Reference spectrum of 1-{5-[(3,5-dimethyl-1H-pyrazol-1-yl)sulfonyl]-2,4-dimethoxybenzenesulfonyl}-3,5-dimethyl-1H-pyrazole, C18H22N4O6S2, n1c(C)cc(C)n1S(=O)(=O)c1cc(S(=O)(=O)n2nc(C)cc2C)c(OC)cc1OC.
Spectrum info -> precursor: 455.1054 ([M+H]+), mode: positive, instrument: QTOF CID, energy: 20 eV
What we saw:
455.106 41
377.048 16
359.037 100
311.070 4
295.075 27
247.108 3
231.113 4
199.006 4
CCS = 199.0
